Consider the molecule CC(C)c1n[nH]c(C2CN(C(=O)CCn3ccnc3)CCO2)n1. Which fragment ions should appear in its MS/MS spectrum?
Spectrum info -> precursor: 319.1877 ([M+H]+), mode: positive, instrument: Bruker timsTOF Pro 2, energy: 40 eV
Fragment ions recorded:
Mass: 126.104 154.099 164.083 180.114 197.141 223.120 233.141 251.151
I(rel): 148 357 188 190 574 171 1000 256
ion: [C6H12N3+] [C7H12N3O+] [C8H10N3O+] [C9H14N3O+] [C9H17N4O+] [C10H15N4O2+] [C12H17N4O+] [C12H19N4O2+]
Collision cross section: 170.6
